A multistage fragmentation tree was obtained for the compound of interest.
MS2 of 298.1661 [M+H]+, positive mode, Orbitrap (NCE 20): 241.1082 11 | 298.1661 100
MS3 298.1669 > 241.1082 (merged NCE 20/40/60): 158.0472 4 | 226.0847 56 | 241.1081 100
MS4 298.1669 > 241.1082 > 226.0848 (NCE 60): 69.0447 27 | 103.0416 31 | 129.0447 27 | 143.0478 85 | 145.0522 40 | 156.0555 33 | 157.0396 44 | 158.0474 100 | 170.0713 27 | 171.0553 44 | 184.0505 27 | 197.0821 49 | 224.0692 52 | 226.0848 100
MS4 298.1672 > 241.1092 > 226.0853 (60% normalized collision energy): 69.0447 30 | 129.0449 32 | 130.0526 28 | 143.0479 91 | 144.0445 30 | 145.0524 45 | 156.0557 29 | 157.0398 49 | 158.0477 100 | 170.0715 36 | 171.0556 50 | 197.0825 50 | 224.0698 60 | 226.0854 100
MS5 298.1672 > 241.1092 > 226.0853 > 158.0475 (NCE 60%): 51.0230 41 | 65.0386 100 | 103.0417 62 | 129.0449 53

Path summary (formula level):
C16H20N5O+ -(C3H7N)-> C13H13N4O+ -(CH3)-> C12H10N4O+
C16H20N5O+ -(C3H7N)-> C13H13N4O+ -(CH3)-> C12H10N4O+
Neutral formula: C16H19N5O
Chemical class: Organonitrogen compounds / Amines
Enter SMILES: N1(C)c2ccccc2Oc2nnc(N3CCN(C)CC3)cc21
What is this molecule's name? Pipofezine
